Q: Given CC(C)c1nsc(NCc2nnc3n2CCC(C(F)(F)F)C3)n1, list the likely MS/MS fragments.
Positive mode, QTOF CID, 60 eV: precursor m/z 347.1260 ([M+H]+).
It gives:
87.002 ... 29
102.038 ... 56
103.036 ... 51
130.047 ... 42
132.056 ... 22
136.087 ... 47
150.053 ... 20
152.063 ... 22
156.059 ... 73
172.069 ... 34
192.075 ... 68
204.075 ... 100
